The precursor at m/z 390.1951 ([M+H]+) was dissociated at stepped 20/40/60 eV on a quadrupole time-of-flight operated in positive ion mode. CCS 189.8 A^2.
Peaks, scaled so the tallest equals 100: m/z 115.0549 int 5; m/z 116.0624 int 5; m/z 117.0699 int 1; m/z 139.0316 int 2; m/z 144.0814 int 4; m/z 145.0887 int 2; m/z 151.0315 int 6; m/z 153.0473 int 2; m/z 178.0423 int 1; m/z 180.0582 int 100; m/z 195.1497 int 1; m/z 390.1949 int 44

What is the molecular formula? C21H28ClN3O2
Which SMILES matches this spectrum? O=C(CN1CCc2c(Cl)cccc2C1)N1CCC(C(=O)N2CCCC2)CC1
